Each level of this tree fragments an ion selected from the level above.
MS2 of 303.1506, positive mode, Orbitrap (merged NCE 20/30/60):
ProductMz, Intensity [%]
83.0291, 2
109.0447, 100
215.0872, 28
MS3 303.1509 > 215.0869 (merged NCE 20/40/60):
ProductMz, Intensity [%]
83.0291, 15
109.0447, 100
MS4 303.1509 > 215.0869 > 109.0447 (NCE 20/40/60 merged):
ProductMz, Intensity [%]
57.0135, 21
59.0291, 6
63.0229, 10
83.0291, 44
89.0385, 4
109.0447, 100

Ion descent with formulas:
C17H20FN2O2+ -(C3H8N2O)-> C14H12FO+ -(C7H6O)-> C7H6F+
{"adduct": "[M+H]+", "formula": "C17H19FN2O2", "class": "Carboxylic acids and derivatives / Amino acids, peptides, and analogues", "smiles": "CC(NCc1ccc(OCc2cccc(F)c2)cc1)C(N)=O", "name": "Safinamide"}
